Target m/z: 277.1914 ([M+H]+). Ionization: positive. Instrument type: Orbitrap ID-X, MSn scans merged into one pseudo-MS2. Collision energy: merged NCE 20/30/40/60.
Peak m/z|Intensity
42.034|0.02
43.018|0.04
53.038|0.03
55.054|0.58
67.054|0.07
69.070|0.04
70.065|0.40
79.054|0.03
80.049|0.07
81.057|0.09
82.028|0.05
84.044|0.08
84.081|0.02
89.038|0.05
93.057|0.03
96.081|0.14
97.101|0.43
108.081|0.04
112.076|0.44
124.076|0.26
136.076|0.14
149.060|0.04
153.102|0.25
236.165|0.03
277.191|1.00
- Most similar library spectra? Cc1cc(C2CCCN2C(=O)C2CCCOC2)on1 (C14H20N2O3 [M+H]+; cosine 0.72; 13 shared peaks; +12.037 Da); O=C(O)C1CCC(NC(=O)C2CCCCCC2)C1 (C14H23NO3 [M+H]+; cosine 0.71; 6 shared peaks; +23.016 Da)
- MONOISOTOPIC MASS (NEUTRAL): 276.1838
- Give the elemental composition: C16H24N2O2
- Identify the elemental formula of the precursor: C16H25N2O2+
- Write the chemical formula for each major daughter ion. 112.076 C6H10NO+; 97.101 C7H13+; 55.054 C4H7+
- What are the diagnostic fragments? 70.065 = pyrrolinium (proline/pyrrolidine immonium)
- Give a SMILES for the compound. Cc1cc(C2CCCN2C(=O)C2CCCCCC2)on1
